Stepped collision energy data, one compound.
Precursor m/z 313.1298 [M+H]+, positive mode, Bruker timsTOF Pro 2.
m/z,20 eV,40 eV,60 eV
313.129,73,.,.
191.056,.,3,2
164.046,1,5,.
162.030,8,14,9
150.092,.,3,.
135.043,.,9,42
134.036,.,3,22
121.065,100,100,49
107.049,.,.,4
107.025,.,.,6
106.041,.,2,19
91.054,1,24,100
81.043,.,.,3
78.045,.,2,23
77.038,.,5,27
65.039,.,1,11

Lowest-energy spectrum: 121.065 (C8H9O+) on top. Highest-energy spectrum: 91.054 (C7H7+) on top.
Dominant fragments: 162.030 C7H4N3O2+, 134.036 C6H4N3O+, 121.065 C8H9O+, 106.041 C5H4N3+, 91.054 C7H7+, 78.045 C6H6+, 77.038 C6H5+, 65.039 C5H5+
What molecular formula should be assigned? C16H16N4O3
Predicted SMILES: COc1cccc(CN(C)C(=O)c2cnc3[nH]c(=O)[nH]c3c2)c1
Q: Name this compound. N-[(3-methoxyphenyl)methyl]-N-methyl-2-oxo-1H,2H,3H-imidazo[4,5-b]pyridine-6-carboxamide
